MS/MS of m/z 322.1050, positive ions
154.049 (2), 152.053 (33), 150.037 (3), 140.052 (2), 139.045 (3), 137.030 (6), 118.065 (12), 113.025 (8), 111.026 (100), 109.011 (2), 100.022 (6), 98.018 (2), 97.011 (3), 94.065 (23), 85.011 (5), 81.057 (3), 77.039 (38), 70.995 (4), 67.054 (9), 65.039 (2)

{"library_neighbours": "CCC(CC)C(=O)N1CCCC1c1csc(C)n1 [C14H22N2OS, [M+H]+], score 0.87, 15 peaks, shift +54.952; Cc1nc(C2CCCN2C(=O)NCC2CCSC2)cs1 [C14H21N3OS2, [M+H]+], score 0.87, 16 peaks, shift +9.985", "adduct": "[M+H]+", "candidate_formulas": "C15H19N3OS2 (+2.4 ppm), C13H21FNO3PS (+4.2 ppm), C11H17ClFN5O3 (-8.3 ppm); 63 CHNOPSFCl formulas within 10 ppm", "formula": "C15H19N3OS2", "fragments": "152.053 C8H10NS+, 111.026 C6H7S+, 100.022 C4H6NS+", "name": "2-(2-methyl-1,3-thiazol-4-yl)-N-[(4-methylthiophen-3-yl)methyl]pyrrolidine-1-carboxamide", "smiles": "Cc1nc(C2CCCN2C(=O)NCc2cscc2C)cs1", "instrument": "Bruker timsTOF Pro 2", "collision_energy": "60 eV", "ccs": "175.2"}
